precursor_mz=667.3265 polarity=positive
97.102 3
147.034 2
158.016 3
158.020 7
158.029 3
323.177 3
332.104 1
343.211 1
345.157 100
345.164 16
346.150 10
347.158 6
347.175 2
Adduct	[2M+Na]+
Formula	C20H22N2O2
Smiles	C(c1ncccc1C(=O)O)N1CC(c2ccccc2)C2(CCC2)C1
Instrument	Bruker timsTOF Pro 2
Collision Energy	20/40/60 eV combined
Ccs	267.6
